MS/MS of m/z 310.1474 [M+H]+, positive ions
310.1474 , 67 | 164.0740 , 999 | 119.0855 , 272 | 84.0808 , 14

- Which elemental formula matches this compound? C16H23NO3S
- Which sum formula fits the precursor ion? C16H24NO3S+
- What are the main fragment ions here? 164.0740 C6H14NO2S+, 119.0855 C9H11+
- Functional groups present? amide; sulfone; benzene ring; pyrrolidine
- Output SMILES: CCc1cccc(CC(=O)N2CCC(CS(C)(=O)=O)C2)c1
- Which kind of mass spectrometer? Orbitrap ID-X
- Collision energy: NCE 30
